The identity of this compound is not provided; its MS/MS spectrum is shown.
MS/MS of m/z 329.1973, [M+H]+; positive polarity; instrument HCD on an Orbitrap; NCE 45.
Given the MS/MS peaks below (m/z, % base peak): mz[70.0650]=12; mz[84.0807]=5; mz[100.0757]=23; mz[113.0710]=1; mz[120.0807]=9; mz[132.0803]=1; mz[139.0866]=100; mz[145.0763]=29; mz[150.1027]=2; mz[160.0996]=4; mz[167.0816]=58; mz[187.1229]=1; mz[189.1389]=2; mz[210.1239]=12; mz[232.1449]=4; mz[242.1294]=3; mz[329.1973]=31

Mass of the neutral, [M+H]+ basis: 329.1973 - 1.0073 = 328.1900 Da
Accurate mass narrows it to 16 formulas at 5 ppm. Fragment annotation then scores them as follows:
C9H26FN8O2P 0.0 ppm, 37%
C18H24N4O2 +0.3 ppm, 100%
C15H25FN4O3 -3.2 ppm, 86%
C16H29N2O3P -4.7 ppm, 80%
C11H21FN10O +5.0 ppm, 74%
Best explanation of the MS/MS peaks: C18H24N4O2 (+0.3 ppm, RDBE 9).
Assign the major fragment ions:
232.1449 C13H18N3O+, loss of C5H7NO
210.1239 C10H16N3O2+, loss of C8H9N
167.0816 C8H11N2O2+, loss of C10H14N2
145.0763 C9H9N2+, loss of C9H16N2O2
139.0866 C7H11N2O+, loss of C11H14N2O
120.0807 C8H10N+, loss of C10H15N3O2
100.0757 C5H10NO+, loss of C13H15N3O
84.0807 C5H10N+, loss of C13H15N3O2
70.0650 C4H8N+, loss of C14H17N3O2; pyrrolinium (proline/pyrrolidine immonium)
Fragment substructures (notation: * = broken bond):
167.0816 *CCN1C(=O)C2CCCN2C1=O
70.0650 *C1CCCN1*
The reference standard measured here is 2-[2-(4-phenyl-1-piperazinyl)ethyl]tetrahydro-1H-pyrrolo[1,2-c]imidazole-1,3(2H)-dione, C18H24N4O2, C1CN(c2ccccc2)CCN1CCN1C(=O)C2CCCN2C1=O.
